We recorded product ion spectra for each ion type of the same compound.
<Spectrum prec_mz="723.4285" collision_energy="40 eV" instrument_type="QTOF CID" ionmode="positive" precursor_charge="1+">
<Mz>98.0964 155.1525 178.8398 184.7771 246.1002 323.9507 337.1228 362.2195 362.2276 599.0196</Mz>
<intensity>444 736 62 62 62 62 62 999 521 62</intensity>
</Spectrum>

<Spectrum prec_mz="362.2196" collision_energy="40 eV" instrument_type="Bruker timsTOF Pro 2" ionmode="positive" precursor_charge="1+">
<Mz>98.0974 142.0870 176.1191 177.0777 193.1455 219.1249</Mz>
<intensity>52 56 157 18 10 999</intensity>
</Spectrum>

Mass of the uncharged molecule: 361.2106 from 723.4285 as [2M+H]+, 361.2123 from 362.2196 as [M+H]+.
{"formula": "C18H27N5O3", "fragments": "from the [2M+H]+ precursor, 362.2195 C18H28N5O3+, 246.1002 C11H12N5O2+, 98.0964 C6H12N+", "smiles": "C1N(C(=O)NCc2cc(C)nc(N3CCCC3)n2)CCCC1(C)C(=O)O"}
